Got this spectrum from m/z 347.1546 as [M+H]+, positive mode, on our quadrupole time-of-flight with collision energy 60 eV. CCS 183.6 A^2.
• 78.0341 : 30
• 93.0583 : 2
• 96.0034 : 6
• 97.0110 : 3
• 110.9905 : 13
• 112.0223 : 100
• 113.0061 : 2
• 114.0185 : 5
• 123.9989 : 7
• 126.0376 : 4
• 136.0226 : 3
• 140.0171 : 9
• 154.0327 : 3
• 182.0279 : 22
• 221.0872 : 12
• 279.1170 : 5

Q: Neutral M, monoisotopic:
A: 346.1463
Q: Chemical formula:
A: C17H22N4O2S
Q: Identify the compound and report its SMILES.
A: CC(=O)NCc1ccc(C(=O)N2CCCCC2Cn2cccn2)s1
